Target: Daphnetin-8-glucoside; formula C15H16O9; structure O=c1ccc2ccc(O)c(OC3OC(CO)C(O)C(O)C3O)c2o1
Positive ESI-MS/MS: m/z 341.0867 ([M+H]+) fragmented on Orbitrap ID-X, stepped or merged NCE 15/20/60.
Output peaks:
m/z: 89.038 105.033 123.044 133.028 135.044 179.034
Intensity: 0.03 0.04 0.09 0.24 0.05 1.00
ion: - - - [C8H5O2+] [C8H7O2+] [C9H7O4+]
